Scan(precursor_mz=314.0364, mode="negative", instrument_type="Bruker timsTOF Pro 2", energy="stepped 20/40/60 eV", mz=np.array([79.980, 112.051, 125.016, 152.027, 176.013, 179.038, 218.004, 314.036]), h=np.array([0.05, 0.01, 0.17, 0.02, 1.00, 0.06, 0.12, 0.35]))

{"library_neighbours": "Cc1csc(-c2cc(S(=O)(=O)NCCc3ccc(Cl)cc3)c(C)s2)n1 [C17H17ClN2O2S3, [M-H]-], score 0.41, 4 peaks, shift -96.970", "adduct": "[M-H]-", "formula": "C12H14ClN3O3S", "precursor_ion": "C12H13ClN3O3S-", "smiles": "Cc1onc(N)c1S(=O)(=O)NCCc1cccc(Cl)c1"}
